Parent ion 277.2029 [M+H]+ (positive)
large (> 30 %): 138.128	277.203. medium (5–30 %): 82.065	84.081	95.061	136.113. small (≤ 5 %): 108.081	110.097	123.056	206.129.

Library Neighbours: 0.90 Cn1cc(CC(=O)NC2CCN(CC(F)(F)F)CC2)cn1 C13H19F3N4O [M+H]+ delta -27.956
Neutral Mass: 276.1950
Candidate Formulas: C12H25FN4O2 (-1.9 ppm), C15H24N4O (+2.2 ppm), C13H29N2O2P (-3.8 ppm), C15H32S2 (+3.9 ppm), C14H28O5 (+7.1 ppm); 8 CHNOPSFCl formulas within 10 ppm
Formula: C15H24N4O
Smiles: C=C(C)CN1CCC(NC(=O)Cc2cnn(C)c2)CC1
Instrument: Bruker timsTOF Pro 2
Collision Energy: 20/40/60 eV combined
Ccs: 169.2
